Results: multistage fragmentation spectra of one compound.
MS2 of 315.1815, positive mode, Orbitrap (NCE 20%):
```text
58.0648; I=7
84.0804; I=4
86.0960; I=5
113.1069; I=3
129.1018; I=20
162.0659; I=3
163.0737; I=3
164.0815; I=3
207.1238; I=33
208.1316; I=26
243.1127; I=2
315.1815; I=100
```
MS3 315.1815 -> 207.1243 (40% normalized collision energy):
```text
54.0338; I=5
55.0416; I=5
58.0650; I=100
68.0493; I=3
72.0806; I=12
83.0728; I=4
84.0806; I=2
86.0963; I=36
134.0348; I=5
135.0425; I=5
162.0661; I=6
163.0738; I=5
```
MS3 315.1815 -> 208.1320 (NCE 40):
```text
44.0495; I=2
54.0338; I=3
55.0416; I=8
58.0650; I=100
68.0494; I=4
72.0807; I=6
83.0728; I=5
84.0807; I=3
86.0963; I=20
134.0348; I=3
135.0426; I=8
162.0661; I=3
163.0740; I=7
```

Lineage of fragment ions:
C17H23N4O2+ -(C7H8O)-> C10H15N4O+
C17H23N4O2+ -(C7H7O)-> C10H16N4O+
Which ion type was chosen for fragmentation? [M+H]+
Give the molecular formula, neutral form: C17H22N4O2
SMILES: C(Oc1ccc(C)cc1)c1nc(C#N)c(NCCCN(C)C)o1
Q: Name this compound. 5-{[3-(dimethylamino)propyl]amino}-2-[(4-methylphenoxy)methyl]-1,3-oxazole-4-carbonitrile
